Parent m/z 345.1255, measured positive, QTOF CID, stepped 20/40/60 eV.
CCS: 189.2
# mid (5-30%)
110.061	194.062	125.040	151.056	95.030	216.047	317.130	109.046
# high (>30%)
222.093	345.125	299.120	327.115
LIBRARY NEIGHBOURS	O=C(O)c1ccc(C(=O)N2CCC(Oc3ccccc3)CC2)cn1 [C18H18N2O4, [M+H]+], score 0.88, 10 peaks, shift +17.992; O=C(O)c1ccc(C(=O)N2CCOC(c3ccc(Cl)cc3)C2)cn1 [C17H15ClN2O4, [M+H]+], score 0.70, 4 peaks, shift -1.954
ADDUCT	[M+H]+
CANDIDATE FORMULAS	C18H17FN2O4 (+2.9 ppm), C21H16N2O3 (+6.2 ppm), C14H26Cl2O5 (+7.2 ppm); 83 CHNOPSFCl formulas within 10 ppm
FORMULA	C18H17FN2O4
FRAGMENTS	327.115 C18H16FN2O3+, 299.120 C17H16FN2O2+, 222.093 C12H13FNO2+
NEUTRAL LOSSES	H2O (water) to 327.115, CH2O2 (formic acid (or H2O + CO)) to 299.120
SMILES	O=C(O)c1ccc(C(=O)N2CCC(Oc3ccc(F)cc3)CC2)cn1
